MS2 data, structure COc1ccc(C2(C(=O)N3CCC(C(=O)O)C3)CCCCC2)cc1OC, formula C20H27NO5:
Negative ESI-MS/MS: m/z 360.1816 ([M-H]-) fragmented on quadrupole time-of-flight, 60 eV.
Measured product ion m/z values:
strong (>30%): 189.0917
medium (5-30%): 161.0964 188.0834
weak (<5%): 148.0521 161.0576 190.0995
